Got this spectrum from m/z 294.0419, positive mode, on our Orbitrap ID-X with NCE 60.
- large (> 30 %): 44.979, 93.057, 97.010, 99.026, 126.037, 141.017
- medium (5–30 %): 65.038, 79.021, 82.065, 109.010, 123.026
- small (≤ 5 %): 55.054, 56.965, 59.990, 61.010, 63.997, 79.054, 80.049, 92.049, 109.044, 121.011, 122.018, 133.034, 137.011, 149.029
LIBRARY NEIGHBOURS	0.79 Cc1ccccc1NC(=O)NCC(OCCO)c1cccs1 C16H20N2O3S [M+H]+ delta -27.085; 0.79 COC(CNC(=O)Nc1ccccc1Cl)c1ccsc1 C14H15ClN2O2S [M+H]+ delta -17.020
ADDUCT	[M+H-H2O]+
NEUTRAL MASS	311.0450
CANDIDATE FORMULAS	C12H8F3N5S (-0.2 ppm), C14H14FNO2S2 (+0.6 ppm), C13H10FNO7 (+3.4 ppm); 36 CHNOPSFCl formulas within 5 ppm
FORMULA	C14H14FNO2S2
SMILES	O=C(CSc1ccc(F)cc1)NCC(O)c1ccsc1
